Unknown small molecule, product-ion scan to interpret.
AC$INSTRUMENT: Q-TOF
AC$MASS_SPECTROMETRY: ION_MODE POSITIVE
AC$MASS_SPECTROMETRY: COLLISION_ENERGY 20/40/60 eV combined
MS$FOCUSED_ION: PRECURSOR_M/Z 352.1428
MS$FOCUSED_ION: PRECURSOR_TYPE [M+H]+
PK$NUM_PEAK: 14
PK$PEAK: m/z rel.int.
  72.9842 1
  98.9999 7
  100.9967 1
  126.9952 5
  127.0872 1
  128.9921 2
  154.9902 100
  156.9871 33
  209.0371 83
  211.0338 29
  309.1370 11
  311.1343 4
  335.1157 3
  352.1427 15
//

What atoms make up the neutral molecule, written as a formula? C17H22ClN3O3. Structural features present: amide, urea, benzene ring, aryl chloride. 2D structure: NC(=O)N1CCCN(C(=O)c2ccc(OC3CCC3)cc2Cl)CC1.
